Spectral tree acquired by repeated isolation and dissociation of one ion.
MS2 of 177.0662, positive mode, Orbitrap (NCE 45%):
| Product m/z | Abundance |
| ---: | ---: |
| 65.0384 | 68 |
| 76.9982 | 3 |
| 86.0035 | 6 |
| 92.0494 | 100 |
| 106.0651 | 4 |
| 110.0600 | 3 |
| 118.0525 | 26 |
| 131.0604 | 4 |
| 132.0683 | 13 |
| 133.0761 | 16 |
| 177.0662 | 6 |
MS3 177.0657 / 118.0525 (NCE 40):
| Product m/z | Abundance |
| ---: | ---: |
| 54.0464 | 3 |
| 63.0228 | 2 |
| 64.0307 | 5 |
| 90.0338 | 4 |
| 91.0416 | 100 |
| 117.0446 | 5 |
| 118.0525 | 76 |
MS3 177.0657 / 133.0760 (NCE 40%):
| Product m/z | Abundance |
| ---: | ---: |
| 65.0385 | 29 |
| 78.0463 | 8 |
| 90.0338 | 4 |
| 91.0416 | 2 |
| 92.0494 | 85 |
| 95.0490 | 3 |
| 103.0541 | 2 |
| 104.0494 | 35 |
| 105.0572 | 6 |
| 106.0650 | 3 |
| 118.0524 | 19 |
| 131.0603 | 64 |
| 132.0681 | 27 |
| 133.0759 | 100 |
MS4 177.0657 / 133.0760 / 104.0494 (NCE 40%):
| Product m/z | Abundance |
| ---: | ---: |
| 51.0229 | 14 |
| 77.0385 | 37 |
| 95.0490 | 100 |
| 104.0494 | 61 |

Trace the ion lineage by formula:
C9H9N2O2+, minus C2H3O2 gives C7H6N2+
C9H9N2O2+, minus CO2 gives C8H9N2+, minus CH3N gives C7H6N+
ADDUCT: [M+H]+
FORMULA: C9H8N2O2
SMILES: Cn1nc2ccccc2c1C(=O)O
NAME: 2-Methyl-2H-indazole-3-carboxylic acid
